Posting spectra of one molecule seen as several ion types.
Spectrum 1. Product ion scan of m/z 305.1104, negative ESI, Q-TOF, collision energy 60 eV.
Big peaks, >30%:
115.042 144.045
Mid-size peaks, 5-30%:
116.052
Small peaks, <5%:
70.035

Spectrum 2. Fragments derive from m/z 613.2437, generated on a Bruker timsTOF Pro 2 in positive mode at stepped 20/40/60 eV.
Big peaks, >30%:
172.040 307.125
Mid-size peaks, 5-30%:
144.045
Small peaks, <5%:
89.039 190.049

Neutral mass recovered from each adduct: 306.1177 from 305.1104 as [M-H]-, 306.1182 from 613.2437 as [2M+H]+.
{"formula": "C16H16F2N2O2", "fragments": "from the [2M+H]+ precursor, 307.125 C16H17F2N2O2+, 172.040 C10H6NO2+, 144.045 C9H6NO+", "smiles": "CC1CCC(F)(F)CN1C(=O)c1cc2ccccc2c(=O)[nH]1"}
